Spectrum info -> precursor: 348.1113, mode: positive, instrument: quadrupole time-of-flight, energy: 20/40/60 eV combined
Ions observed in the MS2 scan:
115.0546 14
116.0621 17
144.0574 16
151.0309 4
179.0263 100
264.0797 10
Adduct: [M+H]+
Formula: C17H18ClN3O3
Smiles: Cc1nnc(C2CC(O)CN2CC2=Cc3cc(Cl)ccc3OC2)o1
